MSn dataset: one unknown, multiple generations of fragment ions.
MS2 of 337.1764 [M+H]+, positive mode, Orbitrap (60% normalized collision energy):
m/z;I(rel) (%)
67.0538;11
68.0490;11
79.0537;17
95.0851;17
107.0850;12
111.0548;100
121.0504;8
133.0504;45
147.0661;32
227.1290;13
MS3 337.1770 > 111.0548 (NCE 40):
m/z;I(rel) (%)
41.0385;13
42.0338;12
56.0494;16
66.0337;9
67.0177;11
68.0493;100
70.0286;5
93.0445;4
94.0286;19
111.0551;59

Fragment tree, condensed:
C18H21N6O+ -(C13H14N4)-> C5H7N2O+
FORMULA	C18H20N6O
SMILES	Cc1ccnc(OCC23CCCC2CN(c2nccc(C#N)n2)C3)n1
